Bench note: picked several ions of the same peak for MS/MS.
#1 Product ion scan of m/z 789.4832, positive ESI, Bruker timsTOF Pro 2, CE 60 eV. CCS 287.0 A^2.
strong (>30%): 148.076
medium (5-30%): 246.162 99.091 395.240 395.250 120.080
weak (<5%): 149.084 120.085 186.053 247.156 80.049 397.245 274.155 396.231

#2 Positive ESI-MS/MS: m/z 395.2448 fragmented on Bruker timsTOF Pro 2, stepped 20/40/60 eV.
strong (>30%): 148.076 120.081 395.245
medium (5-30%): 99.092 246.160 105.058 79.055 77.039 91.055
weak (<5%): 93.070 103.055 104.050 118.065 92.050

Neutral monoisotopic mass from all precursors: 394.2380 from 789.4832 as [2M+H]+; 394.2375 from 395.2448 as [M+H]+.
Q: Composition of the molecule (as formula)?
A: C23H30N4O2
Q: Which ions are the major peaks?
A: from the [M+H]+ precursor, 246.160 C14H20N3O+, 148.076 C9H10NO+, 120.081 C8H10N+, 105.058 C7H7N+, 99.092 C5H11N2+
Q: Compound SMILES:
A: c1(NC(=O)CN2CCN(C(=O)c3cccc(N(C)C)c3)CC2)c(C)cccc1C
